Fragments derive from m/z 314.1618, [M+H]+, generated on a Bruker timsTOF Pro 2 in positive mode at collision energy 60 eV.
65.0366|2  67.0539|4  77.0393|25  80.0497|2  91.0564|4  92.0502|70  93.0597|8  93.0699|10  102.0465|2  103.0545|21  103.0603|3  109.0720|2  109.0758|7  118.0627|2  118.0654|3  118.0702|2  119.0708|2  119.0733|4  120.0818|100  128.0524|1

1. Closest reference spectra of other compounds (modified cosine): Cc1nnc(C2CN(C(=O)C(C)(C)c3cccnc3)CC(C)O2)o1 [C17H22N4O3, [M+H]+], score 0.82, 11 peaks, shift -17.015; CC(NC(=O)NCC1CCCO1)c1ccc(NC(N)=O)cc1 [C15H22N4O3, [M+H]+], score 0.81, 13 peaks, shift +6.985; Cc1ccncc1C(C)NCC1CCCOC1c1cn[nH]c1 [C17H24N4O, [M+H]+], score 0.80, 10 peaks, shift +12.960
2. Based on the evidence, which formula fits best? C16H19N5O2
3. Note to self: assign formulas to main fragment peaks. 120.0818 C8H10N+, 119.0733 C8H9N+, 118.0654 C8H8N+, 109.0758 C6H9N2+, 103.0545 C8H7+, 92.0502 C6H6N+, 77.0393 C6H5+
4. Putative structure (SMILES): CC(NC(=O)NCc1ccccn1)c1ccc(NC(N)=O)cc1
